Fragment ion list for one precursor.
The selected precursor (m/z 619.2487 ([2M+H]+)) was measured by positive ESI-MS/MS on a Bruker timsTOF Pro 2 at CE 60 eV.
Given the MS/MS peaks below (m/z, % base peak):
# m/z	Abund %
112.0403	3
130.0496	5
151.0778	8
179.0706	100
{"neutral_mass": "309.1212", "fragments": "179.0706 C10H11O3+, 130.0496 C5H8NO3+, 112.0403 C5H6NO2+", "formula": "C15H19NO6", "groups": "carboxylic acid, amide, methoxy, benzene ring, morpholine", "smiles": "COc1cc(C)c(C(=O)N2CCOC(C(=O)O)C2)cc1OC", "name": "4-(4,5-dimethoxy-2-methylbenzoyl)morpholine-2-carboxylic acid"}
